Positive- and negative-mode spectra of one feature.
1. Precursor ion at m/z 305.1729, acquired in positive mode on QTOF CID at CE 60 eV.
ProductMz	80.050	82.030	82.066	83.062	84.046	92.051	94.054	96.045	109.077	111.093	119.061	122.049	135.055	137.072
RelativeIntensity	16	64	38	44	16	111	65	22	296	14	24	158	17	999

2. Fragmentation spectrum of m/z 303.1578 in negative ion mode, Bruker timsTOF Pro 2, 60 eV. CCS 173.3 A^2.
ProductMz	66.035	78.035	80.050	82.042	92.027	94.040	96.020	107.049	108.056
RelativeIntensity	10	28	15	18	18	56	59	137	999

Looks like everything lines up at 304.1656 from 305.1729 as [M+H]+, 304.1651 from 303.1578 as [M-H]- neutral.
- Predicted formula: C14H20N6O2
- For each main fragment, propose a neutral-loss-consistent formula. from the [M-H]- precursor, 108.056 C5H6N3-, 96.020 C3H2N3O-, 94.040 C4H4N3-
- Putative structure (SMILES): CCc1nn(C)cc1C(=O)NCC1CCC(c2ncn[nH]2)O1
